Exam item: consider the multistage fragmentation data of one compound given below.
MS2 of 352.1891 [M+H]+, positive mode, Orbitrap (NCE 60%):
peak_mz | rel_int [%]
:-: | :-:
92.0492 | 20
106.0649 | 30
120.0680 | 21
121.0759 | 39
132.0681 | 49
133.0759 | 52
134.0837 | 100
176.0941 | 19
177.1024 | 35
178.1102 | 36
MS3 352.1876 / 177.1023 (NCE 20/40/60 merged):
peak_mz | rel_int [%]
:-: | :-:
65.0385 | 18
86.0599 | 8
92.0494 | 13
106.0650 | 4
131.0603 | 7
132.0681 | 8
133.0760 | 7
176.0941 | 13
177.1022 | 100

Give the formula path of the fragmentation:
C18H22N7O+, minus C8H9N5 gives C10H13N2O+
Question: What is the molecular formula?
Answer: C18H21N7O
Question: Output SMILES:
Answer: Cc1cnn(-c2cc(NCc3ccnc(N4CCOCC4)c3)ncn2)c1
